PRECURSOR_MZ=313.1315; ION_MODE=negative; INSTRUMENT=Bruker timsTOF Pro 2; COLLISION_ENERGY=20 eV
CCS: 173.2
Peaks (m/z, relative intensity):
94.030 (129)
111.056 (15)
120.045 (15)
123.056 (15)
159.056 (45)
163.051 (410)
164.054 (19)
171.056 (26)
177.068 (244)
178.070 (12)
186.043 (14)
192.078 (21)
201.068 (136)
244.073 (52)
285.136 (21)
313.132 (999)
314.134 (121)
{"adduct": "[M-H]-", "formula": "C16H18N4O3", "smiles": "COc1cncc(N2CCN(C(=O)c3cccc(=O)[nH]3)CC2)c1"}
